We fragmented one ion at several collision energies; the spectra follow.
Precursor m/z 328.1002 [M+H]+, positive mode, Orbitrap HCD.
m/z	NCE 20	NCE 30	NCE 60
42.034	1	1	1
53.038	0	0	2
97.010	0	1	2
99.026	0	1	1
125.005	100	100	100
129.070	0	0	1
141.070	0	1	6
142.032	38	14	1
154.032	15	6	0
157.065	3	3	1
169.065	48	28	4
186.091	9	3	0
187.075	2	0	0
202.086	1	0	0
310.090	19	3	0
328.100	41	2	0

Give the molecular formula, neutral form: C18H17NO3S
Proposed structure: Cc1csc(C(=O)N2CCC3(CC2)OC(=O)c2ccccc23)c1
